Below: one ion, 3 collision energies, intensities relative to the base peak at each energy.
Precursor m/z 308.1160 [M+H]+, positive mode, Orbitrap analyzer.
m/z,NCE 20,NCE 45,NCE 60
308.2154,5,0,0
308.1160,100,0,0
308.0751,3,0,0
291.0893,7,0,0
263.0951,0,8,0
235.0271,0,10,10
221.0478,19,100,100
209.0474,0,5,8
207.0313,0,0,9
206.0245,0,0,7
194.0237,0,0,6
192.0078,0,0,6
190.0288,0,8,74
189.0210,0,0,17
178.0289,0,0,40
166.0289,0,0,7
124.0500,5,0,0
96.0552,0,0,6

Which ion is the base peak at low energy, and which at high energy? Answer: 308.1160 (C15H19ClN3O2+) and 221.0478 (C11H10ClN2O+), respectively.
1. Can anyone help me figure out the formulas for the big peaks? 221.0478 C11H10ClN2O+, 189.0210 C10H6ClN2+
2. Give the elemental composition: C15H18ClN3O2
3. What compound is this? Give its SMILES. COc1ccc2ncc(Cl)c(NCC(C)(C)C(N)=O)c2c1
4. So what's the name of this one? 3-[(3-chloro-6-methoxyquinolin-4-yl)amino]-2,2-dimethylpropanamide
